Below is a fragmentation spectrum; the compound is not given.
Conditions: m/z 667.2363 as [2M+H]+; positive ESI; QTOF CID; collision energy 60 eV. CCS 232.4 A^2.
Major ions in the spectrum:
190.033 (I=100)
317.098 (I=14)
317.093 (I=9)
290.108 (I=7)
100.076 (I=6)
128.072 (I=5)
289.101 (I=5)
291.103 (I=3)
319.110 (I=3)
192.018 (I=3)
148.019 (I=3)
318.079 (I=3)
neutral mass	333.1147
fragments	190.033 C10H8NOS+, 128.072 C6H10NO2+, 100.076 C5H10NO+
formula	C16H19N3O3S
smiles	CC(C)(CNC(=O)C12CCC(=O)N1c1ccccc1S2)C(N)=O
name	2,2-dimethyl-3-({3-oxo-7-thia-2-azatricyclo[6.4.0.0,2,6]dodeca-1(12),8,10-trien-6-yl}formamido)propanamide
